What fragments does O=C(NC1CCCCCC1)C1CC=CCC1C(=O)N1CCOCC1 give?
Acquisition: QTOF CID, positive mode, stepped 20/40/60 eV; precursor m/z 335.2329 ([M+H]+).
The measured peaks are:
[70.029,8%] [C3H4NO+]
[79.054,8%] [C6H7+]
[81.070,29%] [C6H9+]
[97.101,8%] [C7H13+]
[114.055,25%] [C5H8NO2+]
[152.071,35%] [C8H10NO2+]
[222.113,60%] [C12H16NO3+]
[248.165,100%] [C15H22NO2+]
Collision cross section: 186.1
